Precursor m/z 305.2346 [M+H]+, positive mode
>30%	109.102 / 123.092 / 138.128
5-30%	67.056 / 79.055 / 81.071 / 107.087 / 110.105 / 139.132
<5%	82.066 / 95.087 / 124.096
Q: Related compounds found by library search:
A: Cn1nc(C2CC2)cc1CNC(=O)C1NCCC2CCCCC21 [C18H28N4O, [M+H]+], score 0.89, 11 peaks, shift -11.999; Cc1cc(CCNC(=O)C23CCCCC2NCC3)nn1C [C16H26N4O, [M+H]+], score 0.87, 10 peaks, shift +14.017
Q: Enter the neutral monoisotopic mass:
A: 304.2263
Q: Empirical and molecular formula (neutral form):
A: C17H28N4O
Q: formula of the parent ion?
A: C17H29N4O+
Q: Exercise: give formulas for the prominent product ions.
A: 138.128 C9H16N+, 123.092 C7H11N2+, 109.102 C8H13+, 107.087 C8H11+, 82.066 C5H8N+, 81.071 C6H9+, 79.055 C6H7+, 67.056 C5H7+
Q: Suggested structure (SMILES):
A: Cc1cc(CCNC(=O)C2NCCC3CCCCC32)nn1C
Q: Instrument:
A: Bruker timsTOF Pro 2
Q: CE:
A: 60 eV
Q: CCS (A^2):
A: 175.8
